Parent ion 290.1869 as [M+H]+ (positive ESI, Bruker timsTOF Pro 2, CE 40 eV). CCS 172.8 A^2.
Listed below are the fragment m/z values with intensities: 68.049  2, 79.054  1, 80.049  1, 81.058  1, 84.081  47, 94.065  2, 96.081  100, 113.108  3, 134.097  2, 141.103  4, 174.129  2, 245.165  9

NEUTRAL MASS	289.1790
PRECURSOR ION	C16H24N3O2+
FRAGMENTS	245.165 C15H21N2O+, 96.081 C6H10N+, 84.081 C5H10N+
NEUTRAL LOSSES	CH3NO (formamide (or NH3 + CO)) to 245.165
DIAGNOSTIC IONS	84.081 = tetrahydropyridinium (piperidine type)
FORMULA	C16H23N3O2
RDBE	7
GROUPS	amide, tertiary amine, benzene ring, piperidine
SMILES	CCc1ccc(NC(=O)CN2CCCCC2C(N)=O)cc1
